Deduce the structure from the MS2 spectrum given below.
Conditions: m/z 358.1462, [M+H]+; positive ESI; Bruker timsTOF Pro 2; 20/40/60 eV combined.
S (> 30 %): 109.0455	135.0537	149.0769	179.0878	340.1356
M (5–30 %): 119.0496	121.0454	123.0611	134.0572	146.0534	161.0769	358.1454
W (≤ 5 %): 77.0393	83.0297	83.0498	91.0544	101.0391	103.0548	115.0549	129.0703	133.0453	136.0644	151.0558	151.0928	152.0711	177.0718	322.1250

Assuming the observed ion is [M+H]+, M is 358.1462 - 1.0073 = 357.1389 Da.
Candidate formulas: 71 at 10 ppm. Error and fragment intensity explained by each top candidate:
C17H21F2NO5 +0.4 ppm, 88%
C13H20FN7O2S +1.7 ppm, 88%
C20H20FNO4 +3.6 ppm, 97%
C18H22F3NOS +4.2 ppm, 87%
Most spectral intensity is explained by C20H20FNO4; it sits at +3.6 ppm with RDBE 11.
Observed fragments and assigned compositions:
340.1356 C20H19FNO3+, loss of water (H2O)
179.0878 C11H12FO+, loss of C9H9NO3
161.0769 C11H10F+, loss of C9H11NO4
149.0769 C10H10F+, loss of C10H11NO4
146.0534 C10H7F+, loss of C10H14NO4
123.0611 C8H8F+, loss of C12H13NO4
121.0454 C8H6F+, loss of C12H15NO4
119.0496 C8H7O+, loss of C12H14FNO3
109.0455 C7H6F+, loss of C13H15NO4; fluorobenzyl
Which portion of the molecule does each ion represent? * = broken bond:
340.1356 *C(=O)c1cccc(CNC(=O)C2(c3cccc(F)c3)CCOCC2)c1
179.0878 *C1(c2cccc(F)c2)CCOCC1
119.0496 *Cc1cccc(C(*)=O)c1
These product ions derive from O=C(O)c1cccc(CNC(=O)C2(c3cccc(F)c3)CCOCC2)c1, molecular formula C20H20FNO4.
